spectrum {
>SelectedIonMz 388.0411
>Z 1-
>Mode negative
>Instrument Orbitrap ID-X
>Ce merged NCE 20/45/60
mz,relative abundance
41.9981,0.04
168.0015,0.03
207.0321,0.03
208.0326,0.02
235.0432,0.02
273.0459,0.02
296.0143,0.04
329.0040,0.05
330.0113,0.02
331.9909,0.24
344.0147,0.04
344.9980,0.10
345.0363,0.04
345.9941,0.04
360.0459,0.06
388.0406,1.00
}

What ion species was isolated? [M-H]-. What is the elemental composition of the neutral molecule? C19H14Cl2FN3O. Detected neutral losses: CO (carbon monoxide) to 360.0459, CHNO (isocyanic acid) to 345.0363. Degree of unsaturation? 13. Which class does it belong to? Harmala alkaloids. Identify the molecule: Cipargamin. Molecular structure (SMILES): CC1Cc2c([nH]c3cc(Cl)c(F)cc23)C2(N1)C(=O)Nc1ccc(Cl)cc12.
